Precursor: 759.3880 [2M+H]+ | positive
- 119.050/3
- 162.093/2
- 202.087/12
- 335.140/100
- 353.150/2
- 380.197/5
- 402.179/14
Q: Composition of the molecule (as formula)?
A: C22H25N3O3
Q: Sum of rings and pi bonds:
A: 12
Q: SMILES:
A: CCNC(=O)c1cccc(CNC(=O)c2ccc3c(c2)C(C)(C)C(=O)N3C)c1
Q: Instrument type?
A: Bruker timsTOF Pro 2
Q: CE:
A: 60 eV
Q: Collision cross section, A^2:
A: 280.1
